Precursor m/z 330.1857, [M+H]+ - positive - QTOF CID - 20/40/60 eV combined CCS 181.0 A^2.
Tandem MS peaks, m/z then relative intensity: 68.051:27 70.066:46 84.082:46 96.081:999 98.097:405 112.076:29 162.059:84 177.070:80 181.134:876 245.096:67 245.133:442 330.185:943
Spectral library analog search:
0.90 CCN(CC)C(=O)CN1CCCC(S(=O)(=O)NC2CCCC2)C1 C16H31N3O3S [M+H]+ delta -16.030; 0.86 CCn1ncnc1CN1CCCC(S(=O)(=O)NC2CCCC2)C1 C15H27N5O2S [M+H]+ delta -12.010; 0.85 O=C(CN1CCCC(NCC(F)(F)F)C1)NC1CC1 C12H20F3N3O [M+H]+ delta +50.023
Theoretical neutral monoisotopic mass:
329.1773
Deduce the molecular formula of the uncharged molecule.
C15H27N3O3S
Which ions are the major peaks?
245.133 C11H21N2O2S+; 181.134 C10H17N2O+; 162.059 C6H12NO2S+; 98.097 C6H12N+; 96.081 C6H10N+
Hallmark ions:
84.082 = tetrahydropyridinium (piperidine type)
Key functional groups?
amide, tertiary amine, sulfonamide, piperidine
State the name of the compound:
2-[3-(cyclopentylsulfamoyl)piperidin-1-yl]-N-cyclopropylacetamide
Best-matching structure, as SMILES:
C1(S(=O)(=O)NC2CCCC2)CCCN(CC(=O)NC2CC2)C1
